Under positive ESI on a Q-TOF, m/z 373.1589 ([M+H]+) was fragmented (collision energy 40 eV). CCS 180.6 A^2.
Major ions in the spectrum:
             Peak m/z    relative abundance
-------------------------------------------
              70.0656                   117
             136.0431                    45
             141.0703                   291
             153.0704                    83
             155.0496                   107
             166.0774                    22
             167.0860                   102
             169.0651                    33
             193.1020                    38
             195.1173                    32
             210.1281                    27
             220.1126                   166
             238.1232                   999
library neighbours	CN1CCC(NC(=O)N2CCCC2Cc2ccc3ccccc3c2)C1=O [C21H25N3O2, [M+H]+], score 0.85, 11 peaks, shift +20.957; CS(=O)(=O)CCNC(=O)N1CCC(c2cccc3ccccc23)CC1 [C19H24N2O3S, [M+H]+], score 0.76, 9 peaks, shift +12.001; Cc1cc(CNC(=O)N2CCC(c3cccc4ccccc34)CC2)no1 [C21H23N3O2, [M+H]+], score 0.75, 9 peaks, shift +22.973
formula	C20H24N2O3S
smiles	O=C(NC1CCS(=O)(=O)C1)N1CCCC1Cc1cccc2ccccc12
name	N-(1,1-dioxo-1lambda6-thiolan-3-yl)-2-[(naphthalen-1-yl)methyl]pyrrolidine-1-carboxamide
